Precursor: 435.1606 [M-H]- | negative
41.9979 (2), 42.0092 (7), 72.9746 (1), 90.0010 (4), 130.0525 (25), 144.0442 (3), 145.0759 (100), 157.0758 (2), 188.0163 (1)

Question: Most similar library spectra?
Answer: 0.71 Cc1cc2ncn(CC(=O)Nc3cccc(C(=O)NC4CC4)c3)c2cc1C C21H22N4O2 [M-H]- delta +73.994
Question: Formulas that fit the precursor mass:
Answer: C22H24N6O2S (-0.6 ppm), C13H25ClN10O5 (-4.4 ppm), C15H28ClF3N4O5 (-4.9 ppm); 109 CHNOPSFCl formulas within 5 ppm
Question: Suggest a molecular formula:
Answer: C22H24N6O2S
Question: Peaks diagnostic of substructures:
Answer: 41.9979 = cyanate
Question: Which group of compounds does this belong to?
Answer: Tetrazoles
Question: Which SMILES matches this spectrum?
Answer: CCc1ccccc1-n1nnnc1SCC(=O)NCCc1c[nH]c2cc(OC)ccc12
Question: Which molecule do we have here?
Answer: 2-[1-(2-ethylphenyl)tetrazol-5-yl]sulfanyl-N-[2-(6-methoxy-1H-indol-3-yl)ethyl]acetamide
Question: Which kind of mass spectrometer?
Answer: Orbitrap ID-X
Question: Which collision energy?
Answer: 60% (normalized)
